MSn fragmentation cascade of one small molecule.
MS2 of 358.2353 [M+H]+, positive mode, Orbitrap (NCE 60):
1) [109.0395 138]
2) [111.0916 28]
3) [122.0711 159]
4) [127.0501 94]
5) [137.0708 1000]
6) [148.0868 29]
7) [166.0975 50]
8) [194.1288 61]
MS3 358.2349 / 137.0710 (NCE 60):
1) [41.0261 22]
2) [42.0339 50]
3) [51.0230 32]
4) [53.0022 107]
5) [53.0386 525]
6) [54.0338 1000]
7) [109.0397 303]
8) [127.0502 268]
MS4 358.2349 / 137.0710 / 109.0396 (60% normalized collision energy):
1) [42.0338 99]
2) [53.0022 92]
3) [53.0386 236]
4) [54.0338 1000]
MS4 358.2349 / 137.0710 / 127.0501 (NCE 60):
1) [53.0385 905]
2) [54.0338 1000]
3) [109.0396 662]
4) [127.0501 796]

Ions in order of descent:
C18H28N7O+, minus C11H19N5 gives C7H9N2O+, minus C2H4 gives C5H5N2O+
State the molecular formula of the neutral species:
C18H27N7O
Structural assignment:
CCn1nc(C)cc1C(=O)NCCCN1CCN(c2ncccn2)CC1
